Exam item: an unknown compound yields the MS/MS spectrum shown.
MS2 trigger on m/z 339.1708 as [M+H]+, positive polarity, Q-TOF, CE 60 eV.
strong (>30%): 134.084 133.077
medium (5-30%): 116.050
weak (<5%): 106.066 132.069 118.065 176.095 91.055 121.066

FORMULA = C20H22N2O3
SMILES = COC(=O)C(Cc1ccccc1)Nc1ccc2c(c1)CCN2C(C)=O
